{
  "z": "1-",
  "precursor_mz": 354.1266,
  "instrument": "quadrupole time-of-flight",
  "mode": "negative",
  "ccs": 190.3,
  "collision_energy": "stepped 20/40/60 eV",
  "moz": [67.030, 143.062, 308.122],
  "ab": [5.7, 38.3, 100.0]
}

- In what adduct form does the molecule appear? [M+HCOO]-
- Molecule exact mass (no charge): 309.1277
- Possible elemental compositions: C18H16FN3O (+2.1 ppm), C10H23N5O2S2 (-3.0 ppm), C10H20F5N3S (-4.6 ppm), C13H25ClNO3P (+7.6 ppm), C11H21FN3O4P (+9.8 ppm); 33 CHNOPSFCl formulas within 10 ppm
- Determine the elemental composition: C18H16FN3O
- What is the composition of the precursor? C19H17FN3O3-
- What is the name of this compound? N-[(4-fluoro-3-methylphenyl)methyl]-4-(1H-imidazol-1-yl)benzamide
- Enter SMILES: Cc1cc(CNC(=O)c2ccc(-n3ccnc3)cc2)ccc1F
